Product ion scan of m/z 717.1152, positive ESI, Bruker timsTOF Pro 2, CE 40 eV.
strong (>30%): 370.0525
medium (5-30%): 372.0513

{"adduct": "[2M+Na]+", "formula": "C17H14FNO4S", "precursor_ion": "C34H28F2N2NaO8S2+", "rdbe": "11"}
